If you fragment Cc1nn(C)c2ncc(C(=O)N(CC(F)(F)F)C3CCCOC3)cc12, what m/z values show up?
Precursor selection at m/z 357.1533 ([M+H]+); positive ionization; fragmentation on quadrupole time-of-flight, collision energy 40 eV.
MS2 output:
67.055 : 3
85.066 : 2
146.072 : 14
148.088 : 9
160.087 : 2
164.082 : 4
172.075 : 2
174.067 : 100
176.083 : 17
253.090 : 3
255.086 : 11
273.096 : 39
357.153 : 5
CCS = 182.0
